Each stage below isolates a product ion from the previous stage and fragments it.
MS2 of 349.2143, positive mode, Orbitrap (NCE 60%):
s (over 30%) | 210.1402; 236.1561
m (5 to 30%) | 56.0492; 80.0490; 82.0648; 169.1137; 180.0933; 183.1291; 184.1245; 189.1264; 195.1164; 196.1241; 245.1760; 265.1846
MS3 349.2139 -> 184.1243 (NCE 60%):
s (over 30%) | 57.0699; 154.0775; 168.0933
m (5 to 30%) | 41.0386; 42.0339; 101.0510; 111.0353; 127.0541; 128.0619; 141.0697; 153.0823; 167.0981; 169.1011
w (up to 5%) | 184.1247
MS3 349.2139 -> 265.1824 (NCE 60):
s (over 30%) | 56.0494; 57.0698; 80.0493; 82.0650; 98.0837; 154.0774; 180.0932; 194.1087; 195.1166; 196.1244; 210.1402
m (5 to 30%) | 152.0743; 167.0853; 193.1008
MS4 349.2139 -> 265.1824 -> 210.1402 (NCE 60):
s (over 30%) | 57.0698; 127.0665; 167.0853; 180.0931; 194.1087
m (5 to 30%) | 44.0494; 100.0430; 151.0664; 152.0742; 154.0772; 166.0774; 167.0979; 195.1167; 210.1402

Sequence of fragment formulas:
C17H26FN6O+ -(C8H11N3O)-> C9H15FN3+
C17H26FN6O+ -(C3H4N2O)-> C14H22FN4+ -(C3H5N)-> C11H17FN3+
Adduct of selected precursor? [M+H]+. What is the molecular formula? C17H25FN6O. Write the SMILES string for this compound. Cc1nc(CN2CCN(c3nc(C(C)(C)C)nc(C)c3F)CC2)no1.
